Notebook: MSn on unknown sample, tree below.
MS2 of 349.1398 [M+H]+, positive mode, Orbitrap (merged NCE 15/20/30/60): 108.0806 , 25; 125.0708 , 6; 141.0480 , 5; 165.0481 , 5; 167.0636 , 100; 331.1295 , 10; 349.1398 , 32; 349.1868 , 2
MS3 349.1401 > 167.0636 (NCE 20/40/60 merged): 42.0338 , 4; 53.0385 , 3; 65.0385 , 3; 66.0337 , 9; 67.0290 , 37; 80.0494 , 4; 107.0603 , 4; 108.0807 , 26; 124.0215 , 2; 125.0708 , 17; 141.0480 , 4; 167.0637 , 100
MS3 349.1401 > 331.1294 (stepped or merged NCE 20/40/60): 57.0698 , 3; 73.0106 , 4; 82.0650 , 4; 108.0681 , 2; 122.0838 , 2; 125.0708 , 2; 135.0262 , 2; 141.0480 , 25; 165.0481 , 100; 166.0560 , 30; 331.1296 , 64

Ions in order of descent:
C18H25N2OS2+ -(C10H14OS)-> C8H11N2S+
C18H25N2OS2+ -(H2O)-> C18H23N2S2+
Molecular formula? C18H24N2OS2. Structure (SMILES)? Cc1cc(C)nc(SCC[S+]([O-])c2ccc(C(C)(C)C)cc2)n1.
